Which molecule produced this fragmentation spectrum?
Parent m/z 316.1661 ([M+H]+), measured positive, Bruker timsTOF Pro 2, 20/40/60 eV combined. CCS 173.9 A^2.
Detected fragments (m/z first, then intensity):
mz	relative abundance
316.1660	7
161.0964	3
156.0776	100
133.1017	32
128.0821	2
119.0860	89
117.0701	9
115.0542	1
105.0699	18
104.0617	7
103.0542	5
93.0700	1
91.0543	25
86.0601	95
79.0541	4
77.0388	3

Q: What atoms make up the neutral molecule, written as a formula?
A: C17H21N3O3
Q: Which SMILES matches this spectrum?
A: CCc1ccc(CCC(=O)N2CCOCC2c2ncon2)cc1
Q: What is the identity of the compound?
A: 3-(4-ethylphenyl)-1-[3-(1,2,4-oxadiazol-3-yl)morpholin-4-yl]propan-1-one
